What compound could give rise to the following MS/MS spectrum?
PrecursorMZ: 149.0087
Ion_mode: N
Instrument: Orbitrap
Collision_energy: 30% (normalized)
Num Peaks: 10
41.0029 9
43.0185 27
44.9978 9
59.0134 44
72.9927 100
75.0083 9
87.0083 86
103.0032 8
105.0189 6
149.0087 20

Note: [M-H]- assumed; M = 149.0087 + 1.0073 = 150.0160 Da.
Just C4H6O6 matches inside 5 ppm; mass error -3.1 ppm, RDBE 2.
Going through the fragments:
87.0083 C3H3O3-, loss of CH2O3
72.9927 C2HO3-, loss of C2H4O3
59.0134 C2H3O2-, loss of C2H2O4; acetate or sugar cross-ring ion
44.9978 CHO2-, loss of C3H4O4
43.0185 C2H3O-, loss of C2H2O5
Answer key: Tartaric acid (C4H6O6); SMILES O=C(O)C(O)C(O)C(=O)O
The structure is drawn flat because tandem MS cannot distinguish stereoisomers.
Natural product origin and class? Fatty acids; Fatty Acids and Conjugates
